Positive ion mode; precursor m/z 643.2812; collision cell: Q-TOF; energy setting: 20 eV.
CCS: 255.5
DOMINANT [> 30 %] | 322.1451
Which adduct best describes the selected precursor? [2M+H]+. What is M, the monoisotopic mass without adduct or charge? 321.1376. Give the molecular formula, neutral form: C17H20FNO4. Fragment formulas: 322.1451 C17H21FNO4+.
